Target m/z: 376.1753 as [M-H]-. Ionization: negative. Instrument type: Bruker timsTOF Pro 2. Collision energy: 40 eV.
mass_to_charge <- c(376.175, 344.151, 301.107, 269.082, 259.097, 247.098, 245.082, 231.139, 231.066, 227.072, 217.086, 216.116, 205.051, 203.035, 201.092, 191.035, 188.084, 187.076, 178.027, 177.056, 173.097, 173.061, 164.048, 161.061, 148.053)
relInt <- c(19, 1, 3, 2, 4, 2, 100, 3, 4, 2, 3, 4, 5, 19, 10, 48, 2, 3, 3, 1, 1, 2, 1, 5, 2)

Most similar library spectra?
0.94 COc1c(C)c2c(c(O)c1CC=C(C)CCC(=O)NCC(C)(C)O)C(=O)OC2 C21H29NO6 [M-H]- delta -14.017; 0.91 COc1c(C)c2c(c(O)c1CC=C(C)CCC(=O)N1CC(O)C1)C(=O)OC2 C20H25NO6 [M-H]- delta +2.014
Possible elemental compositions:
C18H29F2NO3S (-2.8 ppm), C24H27NOS (+3.3 ppm), C20H27NO6 (-3.3 ppm), C16H31N3O3S2 (+5.0 ppm); 63 CHNOPSFCl formulas within 10 ppm
Based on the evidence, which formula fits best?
C20H27NO6
PRECURSOR_FORMULA:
C20H26NO6-
Product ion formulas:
245.082 C14H13O4-, 205.051 C11H9O4-, 201.092 C13H13O2-, 191.035 C10H7O4-, 161.061 C10H9O2-
Key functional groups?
lactone, amide, phenol, alcohol, methoxy, benzene ring
Annotated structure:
COc1c(C)c2c(c(O)c1CC=C(C)CCC(=O)NCC(C)O)C(=O)OC2
